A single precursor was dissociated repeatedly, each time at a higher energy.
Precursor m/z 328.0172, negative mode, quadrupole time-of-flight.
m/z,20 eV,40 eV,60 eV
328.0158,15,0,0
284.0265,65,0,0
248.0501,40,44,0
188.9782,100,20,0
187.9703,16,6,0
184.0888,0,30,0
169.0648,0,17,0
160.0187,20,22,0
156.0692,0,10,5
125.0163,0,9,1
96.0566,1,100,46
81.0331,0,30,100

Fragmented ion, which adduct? [M-H]-
Label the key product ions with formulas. 284.0265 C11H11ClN3O2S-, 248.0501 C11H10N3O2S-, 188.9782 C7H6ClO2S-, 160.0187 C4H6N3O2S-, 96.0566 C4H6N3-
MolecularFormula: C12H12ClN3O4S
Elucidated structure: n1(C)ccc(NS(=O)(=O)c2cc(Cl)c(C)c(C(=O)O)c2)n1
Which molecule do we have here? 3-chloro-2-methyl-5-[(1-methyl-1H-pyrazol-3-yl)sulfamoyl]benzoic acid
